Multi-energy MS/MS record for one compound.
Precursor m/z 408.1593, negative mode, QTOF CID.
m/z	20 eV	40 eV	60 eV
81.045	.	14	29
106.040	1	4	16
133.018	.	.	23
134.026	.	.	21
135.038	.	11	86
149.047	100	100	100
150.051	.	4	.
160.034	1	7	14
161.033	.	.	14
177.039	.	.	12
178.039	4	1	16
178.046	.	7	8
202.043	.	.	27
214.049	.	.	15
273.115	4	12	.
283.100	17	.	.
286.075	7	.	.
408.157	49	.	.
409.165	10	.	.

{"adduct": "[M-H]-", "fragments": "202.043 C10H5FN3O-; 149.047 C6H5N4O-; 135.038 C7H4FN2-; 81.045 C4H5N2-", "formula": "C20H20FN7O2", "smiles": "Cn1cc(-c2nc(C3CCCCCN3C(=O)c3cc(F)cc4[nH]cnc34)no2)cn1"}
